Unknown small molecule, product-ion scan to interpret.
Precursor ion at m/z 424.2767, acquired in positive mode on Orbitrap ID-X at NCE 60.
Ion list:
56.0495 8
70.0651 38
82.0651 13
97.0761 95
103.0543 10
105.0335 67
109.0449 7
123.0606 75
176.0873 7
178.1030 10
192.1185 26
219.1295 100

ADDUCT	[M+H]+
NEUTRAL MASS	423.2686
PRECURSOR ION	C26H35FN3O+
FORMULA	C26H34FN3O
SMILES	CC(CN1CCN(CC(c2ccc(F)cc2)N2CCCC2)CC1)C(=O)c1ccccc1
NAME	3-{4-[2-(4-fluorophenyl)-2-(1-pyrrolidinyl)ethyl]-1-piperazinyl}-2-methyl-1-phenyl-1-propanone
